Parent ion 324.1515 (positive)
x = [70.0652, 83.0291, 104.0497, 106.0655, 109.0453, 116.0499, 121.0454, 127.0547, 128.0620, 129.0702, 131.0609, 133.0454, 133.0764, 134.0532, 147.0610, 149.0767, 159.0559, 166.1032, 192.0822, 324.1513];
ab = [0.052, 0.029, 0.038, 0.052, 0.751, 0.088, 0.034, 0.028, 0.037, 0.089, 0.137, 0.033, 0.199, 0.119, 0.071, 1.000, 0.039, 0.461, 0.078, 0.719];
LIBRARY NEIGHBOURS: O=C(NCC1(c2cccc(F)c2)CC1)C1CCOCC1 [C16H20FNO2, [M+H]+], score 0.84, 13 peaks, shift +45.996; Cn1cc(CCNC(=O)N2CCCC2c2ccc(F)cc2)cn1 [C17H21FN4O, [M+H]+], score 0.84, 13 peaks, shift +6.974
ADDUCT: [M+H]+
NEUTRAL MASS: 323.1434
CANDIDATE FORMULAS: C13H23ClF5N (+0.9 ppm), C19H18FN3O (+2.6 ppm), C11H22F5N3S (-3.8 ppm); 37 CHNOPSFCl formulas within 10 ppm
FORMULA: C19H18FN3O
FRAGMENTS: 166.1032 C10H13FN+; 149.0767 C10H10F+; 134.0532 C9H7F+; 133.0764 C8H9N2+; 131.0609 C8H7N2+; 129.0702 C10H9+; 116.0499 C8H6N+; 109.0453 C7H6F+
SMILES: O=C(Nc1ccc2[nH]ccc2c1)N1CCCC1c1ccc(F)cc1
NAME: 2-(4-fluorophenyl)-N-(1H-indol-5-yl)pyrrolidine-1-carboxamide
INSTRUMENT: Bruker timsTOF Pro 2
COLLISION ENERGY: stepped 20/40/60 eV
CCS: 177.4
